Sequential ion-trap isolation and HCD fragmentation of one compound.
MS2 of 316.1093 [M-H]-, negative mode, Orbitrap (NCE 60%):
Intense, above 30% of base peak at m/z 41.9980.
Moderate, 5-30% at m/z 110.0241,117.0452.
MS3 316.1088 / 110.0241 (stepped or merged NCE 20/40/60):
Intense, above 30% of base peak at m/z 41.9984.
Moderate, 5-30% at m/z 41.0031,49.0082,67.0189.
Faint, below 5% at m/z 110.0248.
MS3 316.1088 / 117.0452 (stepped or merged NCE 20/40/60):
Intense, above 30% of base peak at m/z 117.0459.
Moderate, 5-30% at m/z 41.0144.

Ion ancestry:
C19H14N3O2-, minus C14H10N2 gives C5H4NO2-
C19H14N3O2-, minus C12H9NO2 gives C7H5N2-
formula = C19H15N3O2
smiles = O=C(NC(c1ccccc1)c1nc2ccccc2[nH]1)c1ccco1
